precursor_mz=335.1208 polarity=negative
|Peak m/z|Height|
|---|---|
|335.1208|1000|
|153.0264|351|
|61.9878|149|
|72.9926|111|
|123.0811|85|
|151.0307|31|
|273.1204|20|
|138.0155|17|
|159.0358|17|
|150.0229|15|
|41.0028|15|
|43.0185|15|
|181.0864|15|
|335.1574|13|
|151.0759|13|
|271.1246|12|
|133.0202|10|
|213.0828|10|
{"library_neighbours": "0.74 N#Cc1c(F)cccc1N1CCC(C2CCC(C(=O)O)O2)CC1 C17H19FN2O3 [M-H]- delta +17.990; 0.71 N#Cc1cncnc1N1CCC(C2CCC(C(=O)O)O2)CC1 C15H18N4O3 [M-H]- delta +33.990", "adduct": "[M-H]-", "formula": "C17H18F2N2O3", "fragments": "153.0264 C7H3F2N2-, 123.0811 C8H11O-, 72.9926 C2HO3-", "groups": "carboxylic acid, aniline nitrogen, nitrile, benzene ring, piperidine, aryl fluoride", "smiles": "N#Cc1cc(F)c(N2CCC(C3CCC(C(=O)O)O3)CC2)c(F)c1", "instrument": "Orbitrap ID-X", "collision_energy": "stepped or merged NCE 20/45/60"}
